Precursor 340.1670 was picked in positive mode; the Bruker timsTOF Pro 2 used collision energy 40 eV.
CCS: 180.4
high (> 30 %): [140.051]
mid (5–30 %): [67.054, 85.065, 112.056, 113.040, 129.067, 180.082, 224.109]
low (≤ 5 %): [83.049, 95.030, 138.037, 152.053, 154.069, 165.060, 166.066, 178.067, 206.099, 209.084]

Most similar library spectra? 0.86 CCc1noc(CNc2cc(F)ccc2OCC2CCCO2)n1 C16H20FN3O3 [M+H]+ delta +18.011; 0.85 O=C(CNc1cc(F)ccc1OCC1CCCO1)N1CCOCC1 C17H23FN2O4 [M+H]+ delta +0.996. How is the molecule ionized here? [M+H]+. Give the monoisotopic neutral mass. 339.1594. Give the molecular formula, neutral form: C16H22FN3O4. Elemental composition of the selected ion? C16H23FN3O4+. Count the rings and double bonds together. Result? 7. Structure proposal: CCNC(=O)NC(=O)CNc1cc(F)ccc1OCC1CCCO1.
